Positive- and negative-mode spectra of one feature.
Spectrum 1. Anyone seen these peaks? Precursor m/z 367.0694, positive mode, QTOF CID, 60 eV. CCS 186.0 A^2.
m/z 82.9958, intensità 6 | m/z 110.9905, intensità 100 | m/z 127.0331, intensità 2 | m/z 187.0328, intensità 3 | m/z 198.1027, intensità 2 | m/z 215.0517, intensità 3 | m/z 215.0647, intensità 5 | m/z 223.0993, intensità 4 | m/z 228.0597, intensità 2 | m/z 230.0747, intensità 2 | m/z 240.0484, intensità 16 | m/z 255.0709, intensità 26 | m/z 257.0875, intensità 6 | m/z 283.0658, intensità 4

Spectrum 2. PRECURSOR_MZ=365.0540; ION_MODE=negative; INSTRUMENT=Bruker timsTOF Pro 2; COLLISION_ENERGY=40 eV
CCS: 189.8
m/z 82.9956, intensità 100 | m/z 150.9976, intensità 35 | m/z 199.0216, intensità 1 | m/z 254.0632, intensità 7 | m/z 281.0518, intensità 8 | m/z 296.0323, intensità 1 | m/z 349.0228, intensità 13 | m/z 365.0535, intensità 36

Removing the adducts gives 366.0621 from 367.0694 as [M+H]+, 366.0613 from 365.0540 as [M-H]-.
formula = C18H14N4OS2
fragments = from the [M-H]- precursor, 349.0228 C17H9N4OS2-, 281.0518 C14H9N4OS-, 82.9956 C4H3S-
smiles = Cn1ccnc1-c1sc(NC(=O)c2cccs2)nc1-c1ccccc1
